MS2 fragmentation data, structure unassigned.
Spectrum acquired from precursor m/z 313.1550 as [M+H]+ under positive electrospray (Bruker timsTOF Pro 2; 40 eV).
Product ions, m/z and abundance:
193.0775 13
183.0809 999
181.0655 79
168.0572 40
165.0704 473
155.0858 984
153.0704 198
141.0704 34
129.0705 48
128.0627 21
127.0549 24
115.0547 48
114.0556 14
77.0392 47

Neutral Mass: 312.1474
Precursor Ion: C18H21N2O3+
Diagnostic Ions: 77.0392 = phenyl
Formula: C18H20N2O3
Groups: amide, benzene ring
Smiles: CCC(=O)NCC(=O)NCc1ccccc1Oc1ccccc1
